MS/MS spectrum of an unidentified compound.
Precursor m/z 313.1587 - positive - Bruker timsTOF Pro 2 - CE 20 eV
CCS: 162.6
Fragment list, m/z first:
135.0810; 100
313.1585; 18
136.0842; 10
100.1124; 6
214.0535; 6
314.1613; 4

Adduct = [M+H]+
Neutral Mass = 312.1508
Fragments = 214.0535 C9H12NO3S+; 135.0810 C9H11O+; 100.1124 C6H14N+
Formula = C15H24N2O3S
Groups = methoxy, sulfonamide, benzene ring, piperidine
Smiles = COc1ccccc1CCNS(=O)(=O)N1CCCCC1C
